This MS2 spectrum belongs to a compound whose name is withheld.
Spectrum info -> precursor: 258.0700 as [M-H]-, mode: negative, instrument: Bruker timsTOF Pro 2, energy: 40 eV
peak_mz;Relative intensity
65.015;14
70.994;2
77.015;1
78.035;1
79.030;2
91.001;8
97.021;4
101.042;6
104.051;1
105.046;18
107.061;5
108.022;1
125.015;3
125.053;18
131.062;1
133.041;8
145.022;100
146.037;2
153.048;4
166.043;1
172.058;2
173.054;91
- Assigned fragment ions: 101.042 C5H6FO-; 91.001 C3HF2O-; 65.015 C3HN2-
- Molecular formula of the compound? C10H11F2N3O3
- What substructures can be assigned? carboxylic acid, amide, pyrazole
- Which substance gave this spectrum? 3-[1-(difluoromethyl)cyclobutaneamido]-1H-pyrazole-5-carboxylic acid
- Identify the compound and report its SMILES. O=C(O)c1cc(NC(=O)C2(C(F)F)CCC2)n[nH]1
